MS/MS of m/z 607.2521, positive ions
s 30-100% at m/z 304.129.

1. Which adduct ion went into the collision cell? [2M+H]+
2. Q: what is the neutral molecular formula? C15H17N3O4
3. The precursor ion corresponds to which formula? C30H35N6O8+
4. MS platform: Bruker timsTOF Pro 2
5. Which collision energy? 20 eV
6. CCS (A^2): 237.1
